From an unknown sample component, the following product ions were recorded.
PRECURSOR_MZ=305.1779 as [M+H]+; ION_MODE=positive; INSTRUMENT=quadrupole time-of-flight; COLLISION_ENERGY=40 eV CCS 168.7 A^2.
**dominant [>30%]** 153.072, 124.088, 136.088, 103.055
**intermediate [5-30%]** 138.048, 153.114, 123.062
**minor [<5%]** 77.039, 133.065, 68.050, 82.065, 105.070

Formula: C16H21FN4O
Smiles: C1(c2nnc(CNC(C)c3c(F)cccc3OC)n2C)CC1
